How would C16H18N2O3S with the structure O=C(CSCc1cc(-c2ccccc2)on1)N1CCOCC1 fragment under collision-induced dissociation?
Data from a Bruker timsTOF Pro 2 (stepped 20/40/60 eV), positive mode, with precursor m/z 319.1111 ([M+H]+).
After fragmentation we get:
M (5–30 %): 91.055 105.034 115.055 186.038 [C11H8NS+] 319.112 [C16H19N2O3S+]. S (> 30 %): 130.066 [C9H8N+] 204.048 [C11H10NOS+] 232.044 [C12H10NO2S+].
Ion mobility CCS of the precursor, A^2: 175.0
